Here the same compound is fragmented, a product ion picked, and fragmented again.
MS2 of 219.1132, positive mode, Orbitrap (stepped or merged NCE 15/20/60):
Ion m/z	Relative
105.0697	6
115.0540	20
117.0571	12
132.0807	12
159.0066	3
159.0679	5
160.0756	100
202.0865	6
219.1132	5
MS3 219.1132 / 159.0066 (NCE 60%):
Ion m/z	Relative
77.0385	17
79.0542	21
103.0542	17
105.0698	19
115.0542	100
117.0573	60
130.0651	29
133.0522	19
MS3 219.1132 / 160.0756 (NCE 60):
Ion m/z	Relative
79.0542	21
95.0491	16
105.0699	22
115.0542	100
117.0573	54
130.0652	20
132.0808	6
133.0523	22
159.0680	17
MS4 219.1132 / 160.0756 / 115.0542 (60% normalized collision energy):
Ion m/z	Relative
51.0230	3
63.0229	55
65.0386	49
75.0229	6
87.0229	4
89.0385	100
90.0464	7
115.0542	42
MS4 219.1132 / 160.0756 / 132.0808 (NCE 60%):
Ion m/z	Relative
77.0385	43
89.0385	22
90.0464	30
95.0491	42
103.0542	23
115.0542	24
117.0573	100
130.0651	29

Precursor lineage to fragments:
C12H15N2O2+, minus C2H5NO gives C10H10NO+, minus CH3NO gives C9H7+
C12H15N2O2+, minus C2H5NO gives C10H10NO+, minus CO gives C9H10N+
ADDUCT	[M+H]+
FORMULA	C12H14N2O2
CLASS	Indoles and derivatives / Hydroxyindoles
NP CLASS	Alkaloids / Tryptophan alkaloids / Simple indole alkaloids
SMILES	CC(=O)NCCc1c[nH]c2ccc(O)cc12
NAME	N-Acetyl-5-hydroxytryptamine
